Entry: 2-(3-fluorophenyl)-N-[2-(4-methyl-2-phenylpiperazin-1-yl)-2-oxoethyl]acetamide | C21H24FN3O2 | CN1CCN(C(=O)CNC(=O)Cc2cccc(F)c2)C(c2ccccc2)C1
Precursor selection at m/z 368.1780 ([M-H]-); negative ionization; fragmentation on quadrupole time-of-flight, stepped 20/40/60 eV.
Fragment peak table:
(109.047, 100.0%) (C7H6F-),(258.120, 7.9%),(368.181, 23.1%) (C21H23FN3O2-)
Ion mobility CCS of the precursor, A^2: 188.4
